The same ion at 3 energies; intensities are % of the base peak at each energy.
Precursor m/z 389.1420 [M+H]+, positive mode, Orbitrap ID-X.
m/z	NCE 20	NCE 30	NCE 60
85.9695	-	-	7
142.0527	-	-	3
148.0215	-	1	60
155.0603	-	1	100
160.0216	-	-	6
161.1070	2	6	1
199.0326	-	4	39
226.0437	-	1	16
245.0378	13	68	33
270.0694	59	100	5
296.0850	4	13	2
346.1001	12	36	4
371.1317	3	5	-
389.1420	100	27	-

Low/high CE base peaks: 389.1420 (C22H21N4OS+) / 155.0603 (C10H7N2+).
Peak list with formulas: 346.1001 C20H16N3OS+; 296.0850 C16H14N3OS+; 270.0694 C14H12N3OS+; 226.0437 C12H8N3S+; 199.0326 C11H7N2S+; 155.0603 C10H7N2+. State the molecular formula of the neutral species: C22H20N4OS. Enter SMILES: O=C(c1csc(-c2cc3ccccc3[nH]2)n1)N1CCN(c2ccccc2)CC1.
